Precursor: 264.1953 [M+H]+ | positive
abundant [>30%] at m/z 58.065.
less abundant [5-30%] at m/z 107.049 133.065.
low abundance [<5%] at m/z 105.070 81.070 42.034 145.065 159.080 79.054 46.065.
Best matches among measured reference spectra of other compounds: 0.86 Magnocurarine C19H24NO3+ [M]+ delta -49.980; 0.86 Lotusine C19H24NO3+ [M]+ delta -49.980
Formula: C16H25NO2
Informative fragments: 58.065 = dimethyliminium
To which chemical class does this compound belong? Organooxygen compounds / Alcohols and polyols
What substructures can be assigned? phenol; alcohol; tertiary amine; benzene ring
Can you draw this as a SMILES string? C(C(c1ccc(O)cc1)C1(O)CCCCC1)N(C)C
Proper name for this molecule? Desvenlafaxine
MS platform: Orbitrap ID-X
CE: NCE 60
